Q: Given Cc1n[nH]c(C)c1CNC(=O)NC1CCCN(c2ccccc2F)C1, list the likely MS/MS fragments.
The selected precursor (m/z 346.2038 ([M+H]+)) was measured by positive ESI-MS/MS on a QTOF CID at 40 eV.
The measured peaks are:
**Tall, 30-100%** 109.077	178.103 [C11H13FN+]
**Medium, 5-30%** 97.077 [C5H9N2+]	150.072 [C9H9FN+]	221.109 [C12H14FN2O+]
**Short, 0-5%** 122.040 [C7H5FN+]	195.130 [C11H16FN2+]
